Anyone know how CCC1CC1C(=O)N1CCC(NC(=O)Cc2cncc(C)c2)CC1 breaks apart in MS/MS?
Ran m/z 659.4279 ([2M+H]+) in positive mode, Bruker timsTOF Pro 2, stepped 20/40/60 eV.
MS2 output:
330.2186 100
234.1609 20
